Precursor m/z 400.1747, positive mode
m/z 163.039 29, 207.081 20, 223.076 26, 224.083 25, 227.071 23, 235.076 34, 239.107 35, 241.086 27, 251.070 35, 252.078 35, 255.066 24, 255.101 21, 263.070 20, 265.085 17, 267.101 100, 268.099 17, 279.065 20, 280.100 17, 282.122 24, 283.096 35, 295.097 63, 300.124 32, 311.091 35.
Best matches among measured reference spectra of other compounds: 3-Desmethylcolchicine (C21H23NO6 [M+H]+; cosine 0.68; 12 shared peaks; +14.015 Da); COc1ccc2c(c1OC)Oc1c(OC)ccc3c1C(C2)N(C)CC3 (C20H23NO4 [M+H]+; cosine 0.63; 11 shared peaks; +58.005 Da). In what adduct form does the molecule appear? [M+H]+. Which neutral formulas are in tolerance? C14H26F5NO6 (-1.5 ppm), C16H34NO4PS2 (+1.8 ppm), C22H25NO6 (-1.9 ppm); 49 CHNOPSFCl formulas within 5 ppm. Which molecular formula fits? C22H25NO6. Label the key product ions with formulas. 295.097 C18H15O4+, 283.096 C17H15O4+, 267.101 C17H15O3+. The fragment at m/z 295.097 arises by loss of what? C4H11NO2. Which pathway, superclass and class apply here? Alkaloids > Tyrosine alkaloids > Phenethylisoquinoline alkaloids. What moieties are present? amide; methoxy; benzene ring. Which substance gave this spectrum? colchicine. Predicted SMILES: COc1cc2c(c(OC)c1OC)-c1ccc(OC)c(=O)cc1C(NC(C)=O)CC2. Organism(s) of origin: Colchicum autumnale, Colchicum speciosum, Colchicum ritchii, Colchicum bulbocodium and others. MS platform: Orbitrap ID-X. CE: NCE 60.
